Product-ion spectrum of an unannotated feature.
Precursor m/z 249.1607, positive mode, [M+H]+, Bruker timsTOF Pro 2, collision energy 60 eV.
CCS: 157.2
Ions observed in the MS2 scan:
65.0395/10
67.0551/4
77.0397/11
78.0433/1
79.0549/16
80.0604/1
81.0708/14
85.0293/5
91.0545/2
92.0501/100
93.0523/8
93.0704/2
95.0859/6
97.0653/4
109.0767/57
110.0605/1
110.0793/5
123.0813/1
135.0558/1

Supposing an [M+H]+ ion, M works out to 249.1607 - 1.0073 = 248.1534 Da.
Candidate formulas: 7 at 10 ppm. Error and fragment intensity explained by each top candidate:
C11H21FN2O3 -0.8 ppm, 92%
C7H20N8S +1.0 ppm, 47%
C12H25O3P -2.9 ppm, 37%
C14H20N2O2 +3.8 ppm, 95%
Tie-break: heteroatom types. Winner C14H20N2O2 (+3.8 ppm, RDBE 6); runner-up C11H21FN2O3 needs more element kinds.
Identify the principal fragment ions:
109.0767 C6H9N2+, loss of C8H12O2
95.0859 C7H11+, loss of C7H10N2O2
92.0501 C6H6N+, loss of C8H15NO2
81.0708 C6H9+, loss of C8H12N2O2
79.0549 C6H7+, loss of C8H14N2O2
77.0397 C6H5+, loss of C8H16N2O2
65.0395 C5H5+, loss of C9H16N2O2
Which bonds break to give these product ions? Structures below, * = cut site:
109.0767 *Nc1ccc(C)cn1
92.0501 *c1ccc(C)cn1
In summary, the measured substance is Cc1ccc(NC(=O)CCC2CCCCO2)nc1, of composition C14H20N2O2.
Other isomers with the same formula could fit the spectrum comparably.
